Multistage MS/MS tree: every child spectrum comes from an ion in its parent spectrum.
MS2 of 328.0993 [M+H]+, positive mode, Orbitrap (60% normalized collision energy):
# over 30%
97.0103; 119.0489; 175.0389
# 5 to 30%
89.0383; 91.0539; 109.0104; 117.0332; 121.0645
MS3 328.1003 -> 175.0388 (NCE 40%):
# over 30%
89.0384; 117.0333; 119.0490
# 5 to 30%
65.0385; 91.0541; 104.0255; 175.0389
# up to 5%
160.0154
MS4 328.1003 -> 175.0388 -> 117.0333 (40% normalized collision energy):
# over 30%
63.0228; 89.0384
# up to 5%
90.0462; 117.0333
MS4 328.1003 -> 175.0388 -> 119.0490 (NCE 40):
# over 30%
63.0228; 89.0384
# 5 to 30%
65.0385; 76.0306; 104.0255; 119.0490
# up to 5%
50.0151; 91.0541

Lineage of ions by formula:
C18H18NO3S+ -(C8H11NS)-> C10H7O3+ -(C2H2O2)-> C8H5O+
C18H18NO3S+ -(C8H11NS)-> C10H7O3+ -(C2O2)-> C8H7O+
Formula	C18H17NO3S
Smiles	COc1cccc2cc(C(=O)NCC3(c4ccsc4)CC3)oc12
